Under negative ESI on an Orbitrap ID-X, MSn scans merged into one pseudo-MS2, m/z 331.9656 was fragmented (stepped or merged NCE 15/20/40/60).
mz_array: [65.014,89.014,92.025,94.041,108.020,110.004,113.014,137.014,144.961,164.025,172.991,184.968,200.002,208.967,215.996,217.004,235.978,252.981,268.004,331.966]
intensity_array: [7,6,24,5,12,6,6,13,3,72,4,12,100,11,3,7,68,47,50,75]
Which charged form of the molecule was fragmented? [M-H]-. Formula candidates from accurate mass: C12H10Cl2NO4P (+1.3 ppm), C9H5ClFN5O4S (-1.8 ppm), C11H9Cl2N3O3S (-3.9 ppm); 40 CHNOPSFCl formulas within 5 ppm. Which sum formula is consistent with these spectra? C11H9Cl2N3O3S. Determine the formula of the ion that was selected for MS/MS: C11H8Cl2N3O3S-. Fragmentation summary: 108.020 C4H2N3O-, 94.041 C4H4N3-, 92.025 C4H2N3-, 89.014 C5HN2-, 65.014 C3HN2-. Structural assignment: COc1nccnc1NS(=O)(=O)c1cccc(Cl)c1Cl.
